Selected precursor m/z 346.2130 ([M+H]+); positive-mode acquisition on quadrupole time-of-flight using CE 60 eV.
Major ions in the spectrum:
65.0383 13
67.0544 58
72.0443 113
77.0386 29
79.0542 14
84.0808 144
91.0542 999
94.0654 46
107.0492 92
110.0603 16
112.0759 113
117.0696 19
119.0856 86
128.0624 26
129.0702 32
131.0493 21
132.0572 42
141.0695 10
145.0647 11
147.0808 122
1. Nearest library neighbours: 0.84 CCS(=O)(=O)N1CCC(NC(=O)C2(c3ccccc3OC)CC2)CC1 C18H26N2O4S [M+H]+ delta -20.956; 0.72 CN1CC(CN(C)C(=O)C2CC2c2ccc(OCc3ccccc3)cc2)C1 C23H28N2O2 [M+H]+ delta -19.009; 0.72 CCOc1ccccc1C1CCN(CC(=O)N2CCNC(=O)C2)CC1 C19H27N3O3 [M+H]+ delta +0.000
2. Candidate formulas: C14H30F3N3OS (-1.3 ppm), C19H27N3O3 (+1.4 ppm), C15H31F3NO2P (+3.7 ppm), C19H30ClF2N (+6.5 ppm); 27 CHNOPSFCl formulas within 10 ppm
3. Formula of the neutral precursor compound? C19H27N3O3
4. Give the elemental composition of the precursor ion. C19H28N3O3+
5. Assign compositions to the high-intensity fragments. 147.0808 C10H11O+, 91.0542 C7H7+, 84.0808 C5H10N+
6. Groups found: amide, urea, benzene ring, piperidine
7. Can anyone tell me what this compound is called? N4-[1-(2,3-dihydro-1-benzofuran-3-yl)ethyl]-N1,N1-dimethylpiperidine-1,4-dicarboxamide
8. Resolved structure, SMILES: CC(NC(=O)C1CCN(C(=O)N(C)C)CC1)C1COc2ccccc21
